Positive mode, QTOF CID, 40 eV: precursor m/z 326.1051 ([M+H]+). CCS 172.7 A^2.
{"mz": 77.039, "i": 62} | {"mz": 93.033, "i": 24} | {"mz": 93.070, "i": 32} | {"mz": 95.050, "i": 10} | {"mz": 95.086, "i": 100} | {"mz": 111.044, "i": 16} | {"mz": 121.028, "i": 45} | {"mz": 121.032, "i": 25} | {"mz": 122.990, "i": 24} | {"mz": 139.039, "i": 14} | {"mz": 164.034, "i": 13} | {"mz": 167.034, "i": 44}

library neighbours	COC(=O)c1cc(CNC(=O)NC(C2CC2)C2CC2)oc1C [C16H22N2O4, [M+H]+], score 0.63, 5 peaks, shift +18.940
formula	C15H19NO5S
fragments	121.028 C7H5O2+; 95.086 C7H11+; 93.070 C7H9+; 93.033 C6H5O+; 77.039 C6H5+
smiles	COc1cc(C(=O)O)ccc1S(=O)(=O)NC1CCCC2CC21
name	rac-4-{[(1R,6S)-bicyclo[4.1.0]heptan-2-yl]sulfamoyl}-3-methoxybenzoic acid
